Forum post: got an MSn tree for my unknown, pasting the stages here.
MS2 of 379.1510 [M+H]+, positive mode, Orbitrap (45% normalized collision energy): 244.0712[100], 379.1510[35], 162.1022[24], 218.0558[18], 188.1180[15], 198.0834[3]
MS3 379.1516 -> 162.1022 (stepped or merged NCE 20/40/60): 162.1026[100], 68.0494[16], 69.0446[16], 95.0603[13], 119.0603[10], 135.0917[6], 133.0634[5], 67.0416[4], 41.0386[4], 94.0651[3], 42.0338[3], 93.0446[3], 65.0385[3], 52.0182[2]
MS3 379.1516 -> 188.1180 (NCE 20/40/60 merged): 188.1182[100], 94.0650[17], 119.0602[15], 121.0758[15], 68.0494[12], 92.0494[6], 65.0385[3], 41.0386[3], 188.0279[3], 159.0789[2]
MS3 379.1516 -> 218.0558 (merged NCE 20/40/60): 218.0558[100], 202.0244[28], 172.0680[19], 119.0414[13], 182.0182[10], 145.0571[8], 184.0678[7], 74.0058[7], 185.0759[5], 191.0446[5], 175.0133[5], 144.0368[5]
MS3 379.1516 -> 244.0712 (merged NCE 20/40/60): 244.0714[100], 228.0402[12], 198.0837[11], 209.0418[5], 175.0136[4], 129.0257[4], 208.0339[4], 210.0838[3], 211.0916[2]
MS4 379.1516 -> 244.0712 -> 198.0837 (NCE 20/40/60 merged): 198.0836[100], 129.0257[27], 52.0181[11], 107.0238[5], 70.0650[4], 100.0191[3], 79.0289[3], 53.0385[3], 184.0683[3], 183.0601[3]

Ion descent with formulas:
C17H21F2N6S+ -(C8H9F2N3S)-> C9H12N3+
C17H21F2N6S+ -(C6H7F2N3S)-> C11H14N3+
C17H21F2N6S+ -(C9H11N3)-> C8H10F2N3S+
C17H21F2N6S+ -(C7H9N3)-> C10H12F2N3S+ -(CH2S)-> C9H10F2N3+
Question: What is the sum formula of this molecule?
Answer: C17H20F2N6S
Question: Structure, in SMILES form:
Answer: CSc1nc(C(F)F)cc(N2CCN(c3ccnc(C4CC4)n3)CC2)n1
